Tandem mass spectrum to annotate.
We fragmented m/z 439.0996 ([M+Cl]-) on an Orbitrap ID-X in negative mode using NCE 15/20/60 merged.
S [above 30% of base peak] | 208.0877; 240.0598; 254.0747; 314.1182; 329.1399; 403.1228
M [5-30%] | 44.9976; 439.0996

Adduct [M+Cl]- -> M = 439.0996 - 34.9694 = 404.1302 Da
Exam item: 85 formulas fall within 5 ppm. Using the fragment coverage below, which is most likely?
C12H18F2N10O2S -0.2 ppm, 100%
C22H20N4O2S -1.2 ppm, 100%
C21H24O6S +2.1 ppm, 100%
Explained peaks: C22H20N4O2S ties C21H24O6S. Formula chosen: C22H20N4O2S (-1.2 ppm, RDBE 15).
Assigned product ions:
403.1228 C22H19N4O2S-, loss of hydrogen chloride (ClH)
240.0598 C13H10N3S-, loss of C9H10ClNO2
208.0877 C13H10N3-, loss of C9H10ClNO2S
In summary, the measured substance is COc1ccc(NC(=O)CSc2cc(C)nc3c(-c4ccccc4)cnn23)cc1, of composition C22H20N4O2S.
